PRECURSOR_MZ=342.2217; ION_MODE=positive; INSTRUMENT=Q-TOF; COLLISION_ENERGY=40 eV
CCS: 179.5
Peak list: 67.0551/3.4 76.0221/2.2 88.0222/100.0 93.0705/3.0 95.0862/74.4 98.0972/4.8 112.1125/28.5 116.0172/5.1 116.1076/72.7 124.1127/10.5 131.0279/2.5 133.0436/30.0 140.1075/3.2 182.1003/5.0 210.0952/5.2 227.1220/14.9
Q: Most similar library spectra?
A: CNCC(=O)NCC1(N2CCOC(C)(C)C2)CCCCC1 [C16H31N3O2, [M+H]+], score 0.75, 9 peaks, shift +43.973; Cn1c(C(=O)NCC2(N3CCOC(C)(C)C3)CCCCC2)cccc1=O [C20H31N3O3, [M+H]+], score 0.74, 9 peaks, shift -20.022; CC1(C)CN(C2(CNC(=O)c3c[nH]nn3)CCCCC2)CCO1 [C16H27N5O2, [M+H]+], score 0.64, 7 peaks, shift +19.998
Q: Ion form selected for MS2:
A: [M+H]+
Q: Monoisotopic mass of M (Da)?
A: 341.2137
Q: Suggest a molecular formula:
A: C17H31N3O2S
Q: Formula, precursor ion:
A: C17H32N3O2S+
Q: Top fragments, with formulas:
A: 227.1220 C11H19N2OS+; 210.0952 C11H16NOS+; 133.0436 C4H9N2OS+; 124.1127 C8H14N+; 116.1076 C6H14NO+; 112.1125 C7H14N+; 95.0862 C7H11+; 88.0222 C3H6NS+
Q: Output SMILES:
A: CC1(C)CN(C2(CNC(=O)C3CSCN3)CCCCC2)CCO1
Q: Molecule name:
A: (4S)-N-{[1-(2,2-dimethylmorpholin-4-yl)cyclohexyl]methyl}-1,3-thiazolidine-4-carboxamide
